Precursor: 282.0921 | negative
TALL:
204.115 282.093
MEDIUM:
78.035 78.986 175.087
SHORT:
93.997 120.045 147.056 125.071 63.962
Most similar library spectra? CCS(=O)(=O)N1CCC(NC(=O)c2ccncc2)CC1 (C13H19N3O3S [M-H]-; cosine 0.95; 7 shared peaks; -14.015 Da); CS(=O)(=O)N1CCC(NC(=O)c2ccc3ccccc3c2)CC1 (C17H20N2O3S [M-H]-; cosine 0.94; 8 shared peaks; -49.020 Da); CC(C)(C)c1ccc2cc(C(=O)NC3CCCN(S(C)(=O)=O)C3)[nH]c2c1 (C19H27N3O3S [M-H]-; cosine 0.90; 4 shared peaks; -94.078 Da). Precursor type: [M-H]-. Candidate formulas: C12H17N3O3S (+1.1 ppm), C10H22NO4PS (-4.7 ppm), C17H14FNO2 (-5.2 ppm), C12H14FN3O4 (+9.0 ppm), C10H16F3N3OS (+9.7 ppm); 31 CHNOPSFCl formulas within 10 ppm. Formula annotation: C12H17N3O3S. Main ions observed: 204.115 C11H14N3O-; 175.087 C10H11N2O-; 93.997 CH4NO2S-; 78.986 CH3O2S-; 78.035 C5H4N-. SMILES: CS(=O)(=O)N1CCC(NC(=O)c2ccncc2)CC1. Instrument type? Bruker timsTOF Pro 2. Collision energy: 20/40/60 eV combined. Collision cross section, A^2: 165.3.
